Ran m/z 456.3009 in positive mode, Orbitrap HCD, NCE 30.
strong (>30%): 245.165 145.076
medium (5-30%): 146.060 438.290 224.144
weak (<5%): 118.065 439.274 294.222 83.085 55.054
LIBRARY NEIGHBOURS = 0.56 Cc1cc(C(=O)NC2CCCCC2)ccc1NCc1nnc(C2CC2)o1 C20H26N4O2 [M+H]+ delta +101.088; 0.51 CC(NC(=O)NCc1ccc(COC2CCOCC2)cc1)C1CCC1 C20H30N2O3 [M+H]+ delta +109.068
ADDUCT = [M+H]+
NEUTRAL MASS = 455.2937
CANDIDATE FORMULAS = C30H37N3O (-0.1 ppm), C17H36F3N9O2 (-1.7 ppm), C29H42ClNO (-4.1 ppm), C21H45NO7S (+4.3 ppm); 32 CHNOPSFCl formulas within 5 ppm
FORMULA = C30H37N3O
FRAGMENTS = 245.165 C15H21N2O+, 146.060 C9H8NO+, 145.076 C9H9N2+
SMILES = c1cccc(C2CC2C(=O)N(CC(N)C(C)CC)c2ccc(-c3ccc(CCC)cc3)cc2)n1
NAME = (1R,2R)-2-PCCA
